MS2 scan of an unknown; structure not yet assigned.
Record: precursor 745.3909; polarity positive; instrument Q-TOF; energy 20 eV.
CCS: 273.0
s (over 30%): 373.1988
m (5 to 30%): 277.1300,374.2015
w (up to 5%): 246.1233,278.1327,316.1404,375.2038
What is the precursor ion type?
[2M+H]+
Formula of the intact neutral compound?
C18H24N6O3
Which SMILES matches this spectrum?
CCc1nnc(CNC(=O)C2CC(=O)N(C3CC3)C2c2cnn(C)c2C)o1
